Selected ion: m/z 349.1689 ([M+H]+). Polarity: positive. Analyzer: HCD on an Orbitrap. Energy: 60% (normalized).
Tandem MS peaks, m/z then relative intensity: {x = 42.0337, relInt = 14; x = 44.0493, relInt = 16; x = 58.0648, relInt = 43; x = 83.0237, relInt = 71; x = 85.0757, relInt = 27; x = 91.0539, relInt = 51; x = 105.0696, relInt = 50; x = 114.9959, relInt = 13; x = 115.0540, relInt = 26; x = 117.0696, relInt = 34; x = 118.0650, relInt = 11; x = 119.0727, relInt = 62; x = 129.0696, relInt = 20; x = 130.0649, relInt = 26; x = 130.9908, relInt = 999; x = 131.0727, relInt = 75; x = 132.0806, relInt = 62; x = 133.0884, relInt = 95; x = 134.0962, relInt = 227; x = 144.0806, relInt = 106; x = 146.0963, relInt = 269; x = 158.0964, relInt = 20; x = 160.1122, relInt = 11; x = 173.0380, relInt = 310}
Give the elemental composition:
C17H24N4O2S
Which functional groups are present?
tertiary amine; sulfonamide; benzene ring; piperazine; pyrazole
Structure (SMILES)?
CC(C)n1cc(S(=O)(=O)N2CCN(C)CC2c2ccccc2)cn1
